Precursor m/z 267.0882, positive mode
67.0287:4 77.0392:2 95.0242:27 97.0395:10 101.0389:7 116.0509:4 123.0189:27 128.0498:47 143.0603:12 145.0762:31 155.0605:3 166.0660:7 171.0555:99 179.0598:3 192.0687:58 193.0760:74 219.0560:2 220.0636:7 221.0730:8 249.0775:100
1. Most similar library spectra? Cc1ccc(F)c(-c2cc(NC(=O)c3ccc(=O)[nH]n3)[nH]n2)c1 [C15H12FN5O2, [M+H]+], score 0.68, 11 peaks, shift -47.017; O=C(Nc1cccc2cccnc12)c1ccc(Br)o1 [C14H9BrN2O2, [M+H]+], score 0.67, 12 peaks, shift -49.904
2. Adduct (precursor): [M+H]+
3. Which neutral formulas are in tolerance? C6H12ClFN8O (+1.0 ppm), C14H10N4O2 (+2.1 ppm), C9H16FN2O4P (-8.4 ppm), C7H15FN6S2 (+9.6 ppm); 24 CHNOPSFCl formulas within 10 ppm
4. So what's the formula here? C14H10N4O2
5. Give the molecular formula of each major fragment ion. 249.0775 C14H9N4O+; 171.0555 C10H7N2O+; 128.0498 C9H6N+
6. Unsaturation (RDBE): 12
7. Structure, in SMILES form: O=C(Nc1cccc2cccnc12)c1ccc(=O)[nH]n1
8. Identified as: 6-oxo-N-(quinolin-8-yl)-1,6-dihydropyridazine-3-carboxamide
9. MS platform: Bruker timsTOF Pro 2
10. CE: 40 eV
11. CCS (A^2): 156.6
